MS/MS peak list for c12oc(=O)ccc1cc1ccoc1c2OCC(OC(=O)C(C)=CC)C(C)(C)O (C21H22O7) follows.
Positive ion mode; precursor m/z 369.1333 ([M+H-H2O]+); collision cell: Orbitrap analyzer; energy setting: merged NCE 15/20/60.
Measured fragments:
large (30-100%): [55.054 [C4H7+]	83.049 [C5H7O+]	173.024 [C10H5O3+]	269.081 [C16H13O4+]]
medium (5-30%): [67.054 [C5H7+]	89.038	145.028	147.044	157.028 [C10H5O2+]	167.107 [C10H15O2+]	199.076	201.019 [C11H5O4+]	203.034 [C11H7O4+]	227.071 [C14H11O3+]	241.086 [C15H13O3+]	369.134 [C21H21O6+]]
